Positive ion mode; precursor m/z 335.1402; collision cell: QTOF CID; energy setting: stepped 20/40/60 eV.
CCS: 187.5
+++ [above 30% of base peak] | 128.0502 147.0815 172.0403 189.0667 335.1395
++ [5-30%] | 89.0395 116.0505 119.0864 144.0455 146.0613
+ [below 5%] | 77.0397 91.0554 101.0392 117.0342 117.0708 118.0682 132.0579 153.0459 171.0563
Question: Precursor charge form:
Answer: [M+H]+
Question: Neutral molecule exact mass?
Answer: 334.1317
Question: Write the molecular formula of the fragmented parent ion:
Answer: C20H19N2O3+
Question: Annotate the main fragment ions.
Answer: 189.0667 C10H9N2O2+, 172.0403 C10H6NO2+, 147.0815 C10H11O+
Question: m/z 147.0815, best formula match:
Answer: C10H11O+
Question: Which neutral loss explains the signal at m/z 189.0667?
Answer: C10H10O
Question: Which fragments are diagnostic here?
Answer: 91.0554 = benzyl/tropylium
Question: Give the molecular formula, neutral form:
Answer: C20H18N2O3
Question: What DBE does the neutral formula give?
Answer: 13
Question: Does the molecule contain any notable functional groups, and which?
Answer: amide; benzene ring; pyridine
Question: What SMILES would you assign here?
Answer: c1ccc2c(=O)[nH]cc(C(=O)NC3CCOc4c(C)cccc43)c2c1
